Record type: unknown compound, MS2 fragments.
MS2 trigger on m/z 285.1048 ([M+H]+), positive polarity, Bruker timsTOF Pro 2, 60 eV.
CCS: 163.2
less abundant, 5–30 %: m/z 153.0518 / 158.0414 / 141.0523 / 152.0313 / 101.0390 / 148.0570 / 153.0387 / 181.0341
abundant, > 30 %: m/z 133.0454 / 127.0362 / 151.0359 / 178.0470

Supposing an [M+H]+ ion, M works out to 285.1048 - 1.0073 = 284.0975 Da.
31 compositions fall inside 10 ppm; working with C13H14F2N2O3 (+1.0 ppm; RDBE 7).
Working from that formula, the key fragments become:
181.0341 C9H5F2NO+, loss of C4H10NO2
178.0470 C10H6F2N+, loss of C3H9NO3
153.0518 C9H7F2+, loss of C4H8N2O3
153.0387 C8H5F2N+, loss of C5H10NO3
152.0313 C8H4F2N+, loss of C5H11NO3
151.0359 C9H5F2+, loss of C4H10N2O3
141.0523 C8H7F2+, loss of C5H8N2O3
127.0362 C7H5F2+, loss of C6H10N2O3
101.0390 C8H5+, loss of C5H10F2N2O3
Q: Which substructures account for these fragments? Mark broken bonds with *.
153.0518 *CCc1c(F)cc(F)cc1C*
151.0359 *CCc1c(F)cc(F)cc1C*
This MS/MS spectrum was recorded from O=C(O)CCNC(=O)N1CCc2c(F)cc(F)cc2C1, which has the formula C13H14F2N2O3.
